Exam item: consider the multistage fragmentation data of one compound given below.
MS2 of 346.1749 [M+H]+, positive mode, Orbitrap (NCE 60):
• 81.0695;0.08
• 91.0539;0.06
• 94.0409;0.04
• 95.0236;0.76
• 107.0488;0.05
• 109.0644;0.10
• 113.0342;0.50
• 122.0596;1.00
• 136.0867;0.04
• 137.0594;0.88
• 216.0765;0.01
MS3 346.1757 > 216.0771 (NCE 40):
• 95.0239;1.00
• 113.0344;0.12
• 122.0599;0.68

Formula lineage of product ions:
C18H24N3O4+ -(C7H14O2)-> C11H10N3O2+
Identify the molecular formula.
C18H23N3O4
What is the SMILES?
CCC(CC)n1nccc1C(=O)NC(C(=O)OC)c1cccc(O)c1
